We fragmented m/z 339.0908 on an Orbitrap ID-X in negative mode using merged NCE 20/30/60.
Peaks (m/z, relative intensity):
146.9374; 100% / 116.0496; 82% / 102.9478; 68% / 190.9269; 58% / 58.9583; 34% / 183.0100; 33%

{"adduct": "[M-H]-", "formula": "C19H17ClN2O2", "groups": "lactam, alcohol, benzene ring, indole, aryl chloride", "name": "5-chloro-1-propyl-3-hydroxy-1,3-dihydro-3,3'-(1'H,2H)-bisindol-2-one", "smiles": "CCCN1C(=O)C(O)(c2c[nH]c3ccccc23)c2cc(Cl)ccc21"}
